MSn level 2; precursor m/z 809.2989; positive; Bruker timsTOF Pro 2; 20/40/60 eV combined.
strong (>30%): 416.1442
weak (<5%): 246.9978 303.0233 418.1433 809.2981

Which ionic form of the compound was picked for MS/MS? [2M+Na]+. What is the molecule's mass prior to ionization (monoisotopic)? 393.1545. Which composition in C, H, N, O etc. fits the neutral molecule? C19H27N3O2S2. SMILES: CC1CCN(C(=O)C(C)SCc2nc3sc(C)c(C)c3c(=O)[nH]2)C(C)C1.
